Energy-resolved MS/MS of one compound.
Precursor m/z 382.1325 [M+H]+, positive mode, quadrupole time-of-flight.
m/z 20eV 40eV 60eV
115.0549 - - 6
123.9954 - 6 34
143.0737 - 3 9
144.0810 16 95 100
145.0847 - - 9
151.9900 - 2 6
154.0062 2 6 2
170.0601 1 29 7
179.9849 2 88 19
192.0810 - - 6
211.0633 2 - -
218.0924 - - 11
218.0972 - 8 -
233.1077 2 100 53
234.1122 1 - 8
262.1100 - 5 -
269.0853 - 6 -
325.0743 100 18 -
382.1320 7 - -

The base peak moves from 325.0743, C18H14ClN2O2+, at the lowest energy to 144.0810, C10H10N+, at the highest.
{"fragments": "325.0743 C18H14ClN2O2+, 233.1077 C16H13N2+, 179.9849 C8H3ClNO2+, 170.0601 C11H8NO+, 144.0810 C10H10N+, 123.9954 C6H3ClN+", "formula": "C21H20ClN3O2", "smiles": "Cn1cc(CC(=O)Nc2ccc(Cl)c(C(=O)NC3CC3)c2)c2ccccc21"}
